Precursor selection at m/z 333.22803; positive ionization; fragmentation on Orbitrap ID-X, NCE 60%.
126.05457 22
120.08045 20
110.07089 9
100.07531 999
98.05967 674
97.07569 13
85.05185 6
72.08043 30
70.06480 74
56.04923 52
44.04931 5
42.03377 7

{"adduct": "[M+H]+", "neutral_mass": "332.2212", "formula": "C18H28N4O2", "smiles": "Cc1cccc(CCN2CCN(C(=O)CN3CCOCC3)CC2)n1"}
